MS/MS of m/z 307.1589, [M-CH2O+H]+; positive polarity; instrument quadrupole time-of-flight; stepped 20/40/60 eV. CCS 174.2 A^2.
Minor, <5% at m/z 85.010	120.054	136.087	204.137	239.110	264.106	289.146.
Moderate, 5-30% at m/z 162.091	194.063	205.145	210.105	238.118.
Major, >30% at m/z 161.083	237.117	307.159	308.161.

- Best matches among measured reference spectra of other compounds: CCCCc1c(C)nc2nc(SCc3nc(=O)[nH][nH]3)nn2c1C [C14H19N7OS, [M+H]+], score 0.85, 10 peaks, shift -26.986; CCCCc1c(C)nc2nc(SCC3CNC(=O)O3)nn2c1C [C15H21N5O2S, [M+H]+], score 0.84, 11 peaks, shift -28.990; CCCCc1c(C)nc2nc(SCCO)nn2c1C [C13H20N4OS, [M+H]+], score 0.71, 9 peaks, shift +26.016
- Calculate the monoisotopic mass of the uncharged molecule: 336.1620
- Provide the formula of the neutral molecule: C16H24N4O2S
- 2D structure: CCCCc1c(C)nc2nc(SCC3CCOCO3)nn2c1C
- Name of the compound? 6-butyl-2-{[(1,3-dioxan-4-yl)methyl]sulfanyl}-5,7-dimethyl-[1,2,4]triazolo[1,5-a]pyrimidine
